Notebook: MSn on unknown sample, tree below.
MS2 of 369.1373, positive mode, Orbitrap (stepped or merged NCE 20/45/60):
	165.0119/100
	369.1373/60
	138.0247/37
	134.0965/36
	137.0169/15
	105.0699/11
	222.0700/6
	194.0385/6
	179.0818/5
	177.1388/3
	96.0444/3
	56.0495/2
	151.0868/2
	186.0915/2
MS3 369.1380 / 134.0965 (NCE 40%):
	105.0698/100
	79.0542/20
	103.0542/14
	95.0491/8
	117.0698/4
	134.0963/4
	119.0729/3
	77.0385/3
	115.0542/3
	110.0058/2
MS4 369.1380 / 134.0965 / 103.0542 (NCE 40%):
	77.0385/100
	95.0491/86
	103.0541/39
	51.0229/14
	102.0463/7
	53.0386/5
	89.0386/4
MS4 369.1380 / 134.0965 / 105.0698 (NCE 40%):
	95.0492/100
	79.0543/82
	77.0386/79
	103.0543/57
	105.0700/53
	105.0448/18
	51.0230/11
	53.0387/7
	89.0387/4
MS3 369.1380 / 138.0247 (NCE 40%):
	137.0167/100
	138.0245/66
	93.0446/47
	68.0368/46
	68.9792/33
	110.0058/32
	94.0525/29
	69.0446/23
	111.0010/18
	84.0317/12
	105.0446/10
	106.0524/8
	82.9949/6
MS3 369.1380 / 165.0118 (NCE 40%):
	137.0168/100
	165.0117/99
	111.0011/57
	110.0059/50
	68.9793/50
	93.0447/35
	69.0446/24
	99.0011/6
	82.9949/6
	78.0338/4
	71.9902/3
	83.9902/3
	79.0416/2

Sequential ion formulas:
C19H21N4O2S+, minus C10H9N3O2S gives C9H12N+, minus CH5N gives C8H7+
C19H21N4O2S+, minus C10H9N3O2S gives C9H12N+, minus CH3N gives C8H9+
C19H21N4O2S+, minus C13H15N2O2 gives C6H6N2S+
C19H21N4O2S+, minus C12H16N2O gives C7H5N2OS+
{"adduct": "[M+H]+", "formula": "C19H20N4O2S", "smiles": "O=C1NCCCN(C(=O)Cc2csc3nccn23)C1Cc1ccccc1"}
